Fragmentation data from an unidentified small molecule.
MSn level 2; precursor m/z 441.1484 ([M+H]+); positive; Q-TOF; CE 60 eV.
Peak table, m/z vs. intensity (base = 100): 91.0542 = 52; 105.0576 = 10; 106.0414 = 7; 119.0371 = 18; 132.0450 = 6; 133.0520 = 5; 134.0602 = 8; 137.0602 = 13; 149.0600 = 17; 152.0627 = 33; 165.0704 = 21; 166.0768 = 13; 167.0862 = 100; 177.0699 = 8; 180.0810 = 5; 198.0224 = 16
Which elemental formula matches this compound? C23H24N2O5S. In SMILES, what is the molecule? COc1cc(CNC(=O)c2ccccc2NS(C)(=O)=O)ccc1OCc1ccccc1.
